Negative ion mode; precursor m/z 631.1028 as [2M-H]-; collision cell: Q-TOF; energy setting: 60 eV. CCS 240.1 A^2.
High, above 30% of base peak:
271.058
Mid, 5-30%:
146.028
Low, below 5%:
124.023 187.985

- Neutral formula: C12H16N2O4S2
- Which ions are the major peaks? 271.058 C11H15N2O2S2-, 187.985 C6H6NO2S2-, 146.028 C5H8NO2S-
- Enter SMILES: O=C(O)C1CCCN(S(=O)(=O)c2cnc(C3CC3)s2)C1
